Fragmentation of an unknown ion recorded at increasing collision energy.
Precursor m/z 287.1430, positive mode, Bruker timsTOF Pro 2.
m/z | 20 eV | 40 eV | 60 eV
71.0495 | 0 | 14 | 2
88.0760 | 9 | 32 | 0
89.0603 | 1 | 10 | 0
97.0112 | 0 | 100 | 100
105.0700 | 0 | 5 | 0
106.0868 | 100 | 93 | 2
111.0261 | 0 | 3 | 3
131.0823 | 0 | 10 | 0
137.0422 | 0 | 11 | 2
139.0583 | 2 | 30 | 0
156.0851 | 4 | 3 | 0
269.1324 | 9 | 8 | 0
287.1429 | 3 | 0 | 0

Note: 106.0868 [C4H12NO2+] is the top peak at low CE, replaced by 97.0112 [C5H5S+] once the energy is high.
Ion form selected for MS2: [M+H]+. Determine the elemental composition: C13H22N2O3S. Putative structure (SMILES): CC(CNC(=O)NC(C)(CO)CO)Cc1cccs1.
